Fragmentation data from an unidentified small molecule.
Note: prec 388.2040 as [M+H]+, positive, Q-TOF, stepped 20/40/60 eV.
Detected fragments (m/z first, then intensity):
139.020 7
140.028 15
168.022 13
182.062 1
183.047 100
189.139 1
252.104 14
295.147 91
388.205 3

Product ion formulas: 252.104 C13H15FNO3+, 183.047 C9H8FO3+, 139.020 C7H4FO2+
Formula: C21H26FN3O3
Compound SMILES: COc1ccc(F)c(C(=O)NC2CCN(CCc3ccncc3)CC2)c1OC
